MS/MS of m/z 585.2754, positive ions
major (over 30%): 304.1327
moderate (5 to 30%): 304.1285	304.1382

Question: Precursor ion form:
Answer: [2M+Na]+
Question: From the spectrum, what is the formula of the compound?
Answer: C15H20FNO3
Question: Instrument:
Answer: Bruker timsTOF Pro 2
Question: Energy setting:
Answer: 20 eV
Question: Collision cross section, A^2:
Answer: 229.5
